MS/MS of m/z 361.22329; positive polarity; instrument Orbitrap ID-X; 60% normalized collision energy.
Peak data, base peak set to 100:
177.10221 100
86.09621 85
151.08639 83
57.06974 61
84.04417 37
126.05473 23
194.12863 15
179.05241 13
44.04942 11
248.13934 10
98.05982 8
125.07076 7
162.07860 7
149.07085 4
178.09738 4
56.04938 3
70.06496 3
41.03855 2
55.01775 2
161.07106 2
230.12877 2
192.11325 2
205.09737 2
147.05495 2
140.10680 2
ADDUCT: [M+H]+
NEUTRAL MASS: 360.2161
PRECURSOR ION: C19H29N4O3+
FRAGMENTS: 177.10221 C10H13N2O+, 151.08639 C8H11N2O+, 86.09621 C5H12N+
DIAGNOSTIC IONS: 57.06974 = butyl cation
FORMULA: C19H28N4O3
RDBE: 8
GROUPS: amide; lactam; methoxy; aniline nitrogen; pyridine; piperazine
SMILES: COc1ccnc(N2CCN(C(=O)C3CC(=O)N(CC(C)C)C3)CC2)c1
